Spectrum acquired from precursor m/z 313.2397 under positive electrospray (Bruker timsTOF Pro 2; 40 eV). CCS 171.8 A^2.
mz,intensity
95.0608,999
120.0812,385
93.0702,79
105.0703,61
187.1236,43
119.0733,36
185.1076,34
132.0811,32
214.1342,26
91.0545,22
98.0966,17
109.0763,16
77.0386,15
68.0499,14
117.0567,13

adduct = [M+H]+
formula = C19H28N4
groups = secondary amine, tertiary amine, benzene ring, piperidine, pyrazole
smiles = Cc1n[nH]cc1CNCc1ccc(CN2CCC(C)CC2)cc1
